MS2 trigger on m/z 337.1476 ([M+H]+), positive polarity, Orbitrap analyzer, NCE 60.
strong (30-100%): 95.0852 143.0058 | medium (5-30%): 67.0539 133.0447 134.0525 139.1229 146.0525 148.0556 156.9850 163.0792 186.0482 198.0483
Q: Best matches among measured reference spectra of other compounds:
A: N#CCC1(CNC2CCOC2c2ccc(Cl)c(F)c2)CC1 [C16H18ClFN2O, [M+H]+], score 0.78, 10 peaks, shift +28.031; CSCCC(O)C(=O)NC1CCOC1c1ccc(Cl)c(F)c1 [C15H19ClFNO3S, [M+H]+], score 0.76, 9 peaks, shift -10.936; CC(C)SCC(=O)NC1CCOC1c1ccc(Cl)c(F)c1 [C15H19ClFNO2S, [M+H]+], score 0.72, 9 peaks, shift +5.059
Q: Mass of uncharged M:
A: 336.1405
Q: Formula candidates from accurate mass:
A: C9H18F2N10S (-0.4 ppm), C18H22ClFN2O (-0.4 ppm), C11H21F5N4S (-1.1 ppm), C16H18F2N4O2 (+1.6 ppm), C15H23ClF2N2O2 (-3.8 ppm); 24 CHNOPSFCl formulas within 5 ppm
Q: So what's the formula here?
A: C18H22ClFN2O
Q: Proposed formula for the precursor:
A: C18H23ClFN2O+
Q: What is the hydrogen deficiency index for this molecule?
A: 8
Q: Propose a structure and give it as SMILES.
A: CC1(C#N)CCC(NC2CCOC2c2ccc(Cl)c(F)c2)CC1
